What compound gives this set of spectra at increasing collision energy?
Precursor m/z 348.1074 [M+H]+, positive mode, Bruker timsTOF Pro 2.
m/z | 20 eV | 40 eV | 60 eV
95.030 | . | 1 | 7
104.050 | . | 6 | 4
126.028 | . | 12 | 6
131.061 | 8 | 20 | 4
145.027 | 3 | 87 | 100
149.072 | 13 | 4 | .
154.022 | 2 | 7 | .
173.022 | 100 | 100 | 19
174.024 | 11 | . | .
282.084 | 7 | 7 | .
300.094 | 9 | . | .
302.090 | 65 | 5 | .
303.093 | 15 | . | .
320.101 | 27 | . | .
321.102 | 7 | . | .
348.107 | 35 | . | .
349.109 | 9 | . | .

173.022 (C8H4F3O+) dominates at low energy and 145.027 (C7H4F3+) at high energy.
Main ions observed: 173.022 C8H4F3O+; 145.027 C7H4F3+. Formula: C16H12F3N5O. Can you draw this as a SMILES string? Cc1ccc(-n2cnnn2)cc1NC(=O)c1ccc(C(F)(F)F)cc1.
